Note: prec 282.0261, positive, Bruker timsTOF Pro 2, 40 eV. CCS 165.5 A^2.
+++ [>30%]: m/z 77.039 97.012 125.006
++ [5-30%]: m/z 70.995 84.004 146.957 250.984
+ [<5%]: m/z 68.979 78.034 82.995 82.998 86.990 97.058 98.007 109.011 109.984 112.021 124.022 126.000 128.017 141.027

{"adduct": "[M+H]+", "formula": "C12H11NO3S2", "smiles": "S(=O)(=O)(c1ccccc1)c1ccc(C(=O)NC)s1"}
